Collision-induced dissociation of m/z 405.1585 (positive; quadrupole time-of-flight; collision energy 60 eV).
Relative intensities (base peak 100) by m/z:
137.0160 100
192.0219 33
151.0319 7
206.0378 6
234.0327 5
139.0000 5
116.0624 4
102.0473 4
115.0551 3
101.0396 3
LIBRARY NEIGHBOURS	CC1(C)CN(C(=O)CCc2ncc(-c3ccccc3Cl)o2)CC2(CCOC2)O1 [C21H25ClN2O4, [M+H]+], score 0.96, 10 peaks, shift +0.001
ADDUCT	[M+H]+
CANDIDATE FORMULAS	C21H25ClN2O4 (+2.3 ppm), C16H26Cl2N6O2 (+4.4 ppm), C19H24F4N2OS (-8.2 ppm); 147 CHNOPSFCl formulas within 10 ppm
FORMULA	C21H25ClN2O4
SMILES	CC1CN(C(=O)CCc2ncc(-c3ccccc3Cl)o2)CC2(CCOCC2)O1
